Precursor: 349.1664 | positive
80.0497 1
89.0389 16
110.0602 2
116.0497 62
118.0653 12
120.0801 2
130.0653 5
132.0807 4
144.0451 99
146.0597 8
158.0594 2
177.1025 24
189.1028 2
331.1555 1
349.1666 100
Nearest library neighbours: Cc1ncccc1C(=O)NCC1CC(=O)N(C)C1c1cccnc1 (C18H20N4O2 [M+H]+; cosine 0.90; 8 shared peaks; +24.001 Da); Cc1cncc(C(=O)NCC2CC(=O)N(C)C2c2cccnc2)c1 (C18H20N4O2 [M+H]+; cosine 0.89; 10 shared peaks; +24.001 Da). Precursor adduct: [M+H]+. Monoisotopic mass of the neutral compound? 348.1586. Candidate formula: C20H20N4O2. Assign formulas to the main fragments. 177.1025 C10H13N2O+, 144.0451 C9H6NO+, 118.0653 C8H8N+, 116.0497 C8H6N+, 89.0389 C7H5+. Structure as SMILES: CN1C(=O)CC(CNC(=O)c2cccc(CC#N)c2)C1c1cccnc1. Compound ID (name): 3-(cyanomethyl)-N-{[(2R,3S)-1-methyl-5-oxo-2-(pyridin-3-yl)pyrrolidin-3-yl]methyl}benzamide. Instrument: Bruker timsTOF Pro 2. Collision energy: stepped 20/40/60 eV. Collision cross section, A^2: 180.9.
